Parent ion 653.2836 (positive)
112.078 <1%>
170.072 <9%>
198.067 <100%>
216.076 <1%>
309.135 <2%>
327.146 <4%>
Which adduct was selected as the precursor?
[2M+H]+
Q: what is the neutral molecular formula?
C17H18N4O3
Annotated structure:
O=C(O)C1CCCN(C(=O)c2cccc(Nc3cnccn3)c2)C1
Library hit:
1-{3-[(pyrazin-2-yl)amino]benzoyl}piperidine-3-carboxylic acid
Instrument:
Bruker timsTOF Pro 2
Energy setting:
60 eV
CCS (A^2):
239.1
